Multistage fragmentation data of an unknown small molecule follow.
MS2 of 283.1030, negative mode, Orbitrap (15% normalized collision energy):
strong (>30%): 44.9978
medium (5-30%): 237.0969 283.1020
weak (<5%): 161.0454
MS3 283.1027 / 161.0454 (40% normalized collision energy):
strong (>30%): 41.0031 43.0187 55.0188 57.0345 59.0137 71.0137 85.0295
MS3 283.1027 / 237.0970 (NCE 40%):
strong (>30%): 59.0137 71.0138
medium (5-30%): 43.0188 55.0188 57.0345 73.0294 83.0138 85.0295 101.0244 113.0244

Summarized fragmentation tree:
C10H19O9-, minus C4H10O4 gives C6H9O5-
C10H19O9-, minus CH2O2 gives C9H17O7-
Adduct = [M+HCOO]-
Formula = C9H18O7
Class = Organooxygen compounds
Smiles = CC(O)COC1OC(CO)C(O)C(O)C1O
